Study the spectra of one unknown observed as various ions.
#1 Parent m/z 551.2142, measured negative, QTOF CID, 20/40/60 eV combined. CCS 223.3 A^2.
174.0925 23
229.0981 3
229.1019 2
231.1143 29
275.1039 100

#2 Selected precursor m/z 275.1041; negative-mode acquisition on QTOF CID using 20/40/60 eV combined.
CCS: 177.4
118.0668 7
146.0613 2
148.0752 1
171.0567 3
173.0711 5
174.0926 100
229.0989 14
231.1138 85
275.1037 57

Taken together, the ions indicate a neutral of 276.1107 from 551.2142 as [2M-H]-, 276.1114 from 275.1041 as [M-H]-.
1. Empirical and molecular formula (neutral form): C14H16N2O4
2. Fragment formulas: from the [2M-H]- precursor, 275.1039 C14H15N2O4-, 231.1143 C13H15N2O2-, 229.0981 C13H13N2O2-, 174.0925 C11H12NO-
3. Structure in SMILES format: CCC(=O)N1CCc2cc(C(=O)NCC(=O)O)ccc21
